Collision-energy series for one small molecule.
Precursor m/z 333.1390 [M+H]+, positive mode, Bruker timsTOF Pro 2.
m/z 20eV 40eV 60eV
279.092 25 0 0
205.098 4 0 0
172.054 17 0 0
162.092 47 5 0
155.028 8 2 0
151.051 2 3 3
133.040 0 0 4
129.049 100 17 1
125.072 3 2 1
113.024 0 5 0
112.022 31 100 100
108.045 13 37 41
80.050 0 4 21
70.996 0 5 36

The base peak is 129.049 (C5H9N2S+) when the collision energy is low and 112.022 (C5H6NS+) when it is high.
Label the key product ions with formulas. 279.092 C12H15N4O2S+; 172.054 C6H10N3OS+; 162.092 C10H12NO+; 129.049 C5H9N2S+; 112.022 C5H6NS+; 108.045 C6H6NO+; 80.050 C5H6N+. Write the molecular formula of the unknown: C16H20N4O2S. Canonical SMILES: Cc1nc(CNC(=O)NCc2ccc(OCC3CC3)nc2)cs1.
